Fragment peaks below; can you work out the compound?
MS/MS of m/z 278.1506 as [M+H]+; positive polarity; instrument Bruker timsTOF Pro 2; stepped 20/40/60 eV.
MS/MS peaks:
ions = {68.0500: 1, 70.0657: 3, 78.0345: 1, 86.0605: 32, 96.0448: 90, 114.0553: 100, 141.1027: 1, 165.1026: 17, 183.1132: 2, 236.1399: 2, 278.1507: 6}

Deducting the [M+H]+ adduct from the precursor gives 278.1506 - 1.0073 = 277.1433 Da.
Filtering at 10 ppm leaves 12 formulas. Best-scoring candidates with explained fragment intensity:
C11H20FN3O4 -1.7 ppm, 93%
C14H19N3O3 +2.5 ppm, 100%
C12H24NO4P -3.5 ppm, 99%
C9H20ClN7O +5.5 ppm, 93%
C8H20N7O2P +6.2 ppm, 100%
Equal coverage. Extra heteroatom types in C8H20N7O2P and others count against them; C14H19N3O3 stands (+2.5 ppm, RDBE 7).
Product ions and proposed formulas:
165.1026 C9H13N2O+, loss of C5H7NO2
114.0553 C5H8NO2+, loss of C9H12N2O
96.0448 C5H6NO+, loss of C9H14N2O2
86.0605 C4H8NO+, loss of C10H12N2O2
What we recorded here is N-methyl-N-{2-oxo-2-[(3R)-3-(pyridin-4-yloxy)pyrrolidin-1-yl]ethyl}acetamide, with formula C14H19N3O3 and SMILES O=C(CN(C)C(C)=O)N1CCC(Oc2ccncc2)C1.
